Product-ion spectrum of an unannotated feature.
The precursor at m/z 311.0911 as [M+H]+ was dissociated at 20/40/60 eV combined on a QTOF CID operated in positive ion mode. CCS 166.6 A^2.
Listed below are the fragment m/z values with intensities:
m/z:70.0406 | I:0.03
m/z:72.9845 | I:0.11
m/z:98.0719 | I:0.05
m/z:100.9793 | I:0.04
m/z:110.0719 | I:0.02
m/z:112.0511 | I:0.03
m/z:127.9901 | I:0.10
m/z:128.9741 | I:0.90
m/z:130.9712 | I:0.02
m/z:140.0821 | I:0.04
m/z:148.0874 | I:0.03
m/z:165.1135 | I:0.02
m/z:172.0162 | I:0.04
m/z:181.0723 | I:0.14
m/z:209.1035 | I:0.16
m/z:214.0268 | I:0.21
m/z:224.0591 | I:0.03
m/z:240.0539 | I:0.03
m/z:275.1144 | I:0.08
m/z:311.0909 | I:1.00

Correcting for [M+H]+, the parent compound comes out at 311.0911 - 1.0073 = 310.0838 Da.
Elemental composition C13H15ClN4O3 (+1.8 ppm, RDBE 8), picked from 63 formulas within 10 ppm.
So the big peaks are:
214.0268 C9H9ClNO3+, loss of C4H7N3
209.1035 C9H13N4O2+, loss of C4H3ClO
181.0723 C7H9N4O2+, loss of C6H7ClO
128.9741 C5H2ClO2+, loss of C8H14N4O
72.9845 C3H2Cl+, loss of C10H14N4O3
Which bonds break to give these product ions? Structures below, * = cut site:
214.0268 *C1CN(C(=O)c2ccc(Cl)o2)CCO1
209.1035 *C(=O)N1CCOC(c2nncn2CC)C1
181.0723 *C(=O)N1CCOC(c2nncn2*)C1
128.9741 *C(=O)c1ccc(Cl)o1
The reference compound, CCn1cnnc1C1CN(C(=O)c2ccc(Cl)o2)CCO1, has the formula C13H15ClN4O3.
FYI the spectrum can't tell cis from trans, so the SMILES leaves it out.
